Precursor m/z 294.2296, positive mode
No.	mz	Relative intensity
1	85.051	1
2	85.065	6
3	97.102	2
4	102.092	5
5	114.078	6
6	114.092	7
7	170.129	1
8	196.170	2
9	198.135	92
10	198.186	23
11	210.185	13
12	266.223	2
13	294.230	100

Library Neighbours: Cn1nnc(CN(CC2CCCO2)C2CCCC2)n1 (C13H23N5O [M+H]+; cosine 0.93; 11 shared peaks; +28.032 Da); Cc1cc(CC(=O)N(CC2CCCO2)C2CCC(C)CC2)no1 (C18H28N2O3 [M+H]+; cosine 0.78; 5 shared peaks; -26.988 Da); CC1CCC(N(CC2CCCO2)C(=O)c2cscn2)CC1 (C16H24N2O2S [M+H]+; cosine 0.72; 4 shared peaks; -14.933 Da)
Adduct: [M+H]+
Neutral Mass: 293.2216
Candidate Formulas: C15H27N5O (+2.6 ppm), C13H32N3O2P (-3.0 ppm), C12H31N5OS (-8.9 ppm); 6 CHNOPSFCl formulas within 10 ppm
Formula: C15H27N5O
Groups: tertiary amine
Smiles: Cn1nnc(CN(CC2CCCO2)C2CCC(C)CC2)n1
Instrument: Bruker timsTOF Pro 2
Collision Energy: 20 eV
Ccs: 172.8
